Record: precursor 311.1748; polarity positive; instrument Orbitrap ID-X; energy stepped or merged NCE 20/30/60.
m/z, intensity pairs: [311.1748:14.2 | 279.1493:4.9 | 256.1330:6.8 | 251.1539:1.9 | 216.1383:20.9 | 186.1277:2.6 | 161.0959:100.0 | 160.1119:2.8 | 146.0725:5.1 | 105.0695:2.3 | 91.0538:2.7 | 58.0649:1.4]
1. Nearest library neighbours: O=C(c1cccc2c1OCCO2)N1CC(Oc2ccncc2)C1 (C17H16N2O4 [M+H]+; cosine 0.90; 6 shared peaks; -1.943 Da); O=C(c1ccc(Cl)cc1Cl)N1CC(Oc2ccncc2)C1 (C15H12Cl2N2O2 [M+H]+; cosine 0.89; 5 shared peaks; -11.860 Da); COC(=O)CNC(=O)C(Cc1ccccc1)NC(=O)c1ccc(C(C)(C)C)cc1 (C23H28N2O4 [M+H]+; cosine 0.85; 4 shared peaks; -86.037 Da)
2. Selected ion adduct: [M+H]+
3. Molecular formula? C19H22N2O2
4. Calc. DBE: 10
5. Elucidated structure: CC(C)(C)c1ccc(C(=O)N2CC(Oc3ccncc3)C2)cc1
6. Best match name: 4-{[1-(4-tert-butylbenzoyl)azetidin-3-yl]oxy}pyridine
